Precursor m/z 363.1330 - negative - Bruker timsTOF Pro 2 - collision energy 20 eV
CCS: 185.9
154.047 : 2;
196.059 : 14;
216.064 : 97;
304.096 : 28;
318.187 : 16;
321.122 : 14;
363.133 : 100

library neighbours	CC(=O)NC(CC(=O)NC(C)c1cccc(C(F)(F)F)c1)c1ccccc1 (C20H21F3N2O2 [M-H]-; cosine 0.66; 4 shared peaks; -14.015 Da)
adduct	[M-H]-
formula	C19H19F3N2O2
fragments	321.122 C17H16F3N2O-, 304.096 C17H13F3NO-, 216.064 C10H9F3NO-
smiles	c1cc(C(F)(F)F)ccc1CNC(=O)CC(NC(C)=O)c1ccccc1
